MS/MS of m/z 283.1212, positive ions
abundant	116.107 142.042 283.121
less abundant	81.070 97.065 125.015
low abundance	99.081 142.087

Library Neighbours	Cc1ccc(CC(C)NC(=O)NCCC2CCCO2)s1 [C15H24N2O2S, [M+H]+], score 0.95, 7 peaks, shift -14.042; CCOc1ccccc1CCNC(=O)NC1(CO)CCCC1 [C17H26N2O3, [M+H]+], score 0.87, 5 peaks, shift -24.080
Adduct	[M+H]+
Formula	C14H19ClN2O2
Precursor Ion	C14H20ClN2O2+
Diagnostic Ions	125.015 = chlorobenzyl
Smiles	c1(Cl)cccc(CNC(=O)NCC2CCCOC2)c1
Instrument	Bruker timsTOF Pro 2
Collision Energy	20 eV
Ccs	165.6
